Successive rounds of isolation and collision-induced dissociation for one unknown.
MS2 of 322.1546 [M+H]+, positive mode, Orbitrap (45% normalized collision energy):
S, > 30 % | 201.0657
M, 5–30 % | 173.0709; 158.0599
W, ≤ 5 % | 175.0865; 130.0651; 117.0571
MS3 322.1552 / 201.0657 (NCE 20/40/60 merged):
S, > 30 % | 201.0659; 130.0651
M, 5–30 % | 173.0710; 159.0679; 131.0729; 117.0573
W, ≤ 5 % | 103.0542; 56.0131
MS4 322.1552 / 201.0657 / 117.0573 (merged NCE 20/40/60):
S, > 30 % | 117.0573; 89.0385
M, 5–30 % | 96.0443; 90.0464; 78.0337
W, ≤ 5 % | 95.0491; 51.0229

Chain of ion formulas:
C19H20N3O2+, minus C8H11N gives C11H9N2O2+, minus C3H2NO2 gives C8H7N+
Formula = C19H19N3O2
Smiles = c1cc(CNC(=O)NCCc2ccccc2)cnc1-c1ccco1
